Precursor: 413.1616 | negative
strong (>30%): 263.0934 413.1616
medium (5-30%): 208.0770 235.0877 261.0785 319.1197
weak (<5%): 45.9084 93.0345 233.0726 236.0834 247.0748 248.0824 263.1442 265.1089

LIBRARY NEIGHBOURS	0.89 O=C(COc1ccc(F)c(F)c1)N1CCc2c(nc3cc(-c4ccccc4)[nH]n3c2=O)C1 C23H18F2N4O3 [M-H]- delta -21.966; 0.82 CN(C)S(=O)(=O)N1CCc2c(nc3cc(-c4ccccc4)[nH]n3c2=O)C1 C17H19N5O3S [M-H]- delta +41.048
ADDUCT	[M-H]-
NEUTRAL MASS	414.1692
FORMULA	C24H22N4O3
SMILES	CC(Oc1ccccc1)C(=O)N1CCc2c(nc3cc(-c4ccccc4)[nH]n3c2=O)C1
NAME	6-(2-phenoxypropanoyl)-2-phenyl-5,6,7,8-tetrahydropyrazolo[1,5-a]pyrido[3,4-d]pyrimidin-9(1H)-one
INSTRUMENT	Orbitrap ID-X
COLLISION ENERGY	merged NCE 20/45/60
